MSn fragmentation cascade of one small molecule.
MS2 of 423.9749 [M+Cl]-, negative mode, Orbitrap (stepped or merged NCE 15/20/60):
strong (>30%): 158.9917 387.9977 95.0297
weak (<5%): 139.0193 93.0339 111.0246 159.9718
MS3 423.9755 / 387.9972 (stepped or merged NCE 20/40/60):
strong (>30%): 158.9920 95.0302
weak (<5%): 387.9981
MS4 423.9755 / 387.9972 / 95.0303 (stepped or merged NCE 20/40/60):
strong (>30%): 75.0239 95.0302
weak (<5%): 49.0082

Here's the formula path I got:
C16H14Cl3FNO3S-, minus ClH gives C16H13Cl2FNO3S-, minus C10H9Cl2NO3S gives C6H4F-
Give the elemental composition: C16H14Cl2FNO3S. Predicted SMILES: O=C(CCCS(=O)(=O)c1ccc(F)cc1)Nc1cccc(Cl)c1Cl.
